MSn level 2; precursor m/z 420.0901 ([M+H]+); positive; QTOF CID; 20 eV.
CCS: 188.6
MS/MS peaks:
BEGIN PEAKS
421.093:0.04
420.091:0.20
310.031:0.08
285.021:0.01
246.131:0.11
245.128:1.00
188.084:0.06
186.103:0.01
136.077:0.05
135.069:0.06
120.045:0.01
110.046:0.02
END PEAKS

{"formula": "C18H18ClN5O3S", "precursor_ion": "C18H19ClN5O3S+", "fragments": "310.031 C14H13ClNO3S+, 136.077 C8H10NO+", "smiles": "COc1ccccc1N(Cc1nnnn1C1CC1)S(=O)(=O)c1cccc(Cl)c1", "name": "3-chloro-N-[(1-cyclopropyl-1H-1,2,3,4-tetrazol-5-yl)methyl]-N-(2-methoxyphenyl)benzene-1-sulfonamide"}
